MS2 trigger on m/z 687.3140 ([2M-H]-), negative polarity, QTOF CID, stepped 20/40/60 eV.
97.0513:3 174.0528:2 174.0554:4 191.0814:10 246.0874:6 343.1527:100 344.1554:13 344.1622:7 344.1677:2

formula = C16H20N6O3
fragments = 343.1527 C16H19N6O3-; 246.0874 C12H12N3O3-; 191.0814 C10H11N2O2-; 174.0554 C10H8NO2-; 97.0513 C3H5N4-
smiles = C(=O)(NCc1nncn1CC)NC(C)c1ccc2c(c1)NC(=O)CO2
